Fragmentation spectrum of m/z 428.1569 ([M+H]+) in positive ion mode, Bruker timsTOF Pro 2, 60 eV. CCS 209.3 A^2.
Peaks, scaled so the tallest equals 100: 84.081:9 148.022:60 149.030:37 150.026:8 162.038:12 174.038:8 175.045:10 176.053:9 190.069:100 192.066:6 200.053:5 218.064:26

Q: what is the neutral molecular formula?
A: C23H26ClN3OS
Q: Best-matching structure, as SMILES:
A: O=C(CCCCc1nc2ccccc2s1)N1CCC(Nc2ccccc2Cl)CC1
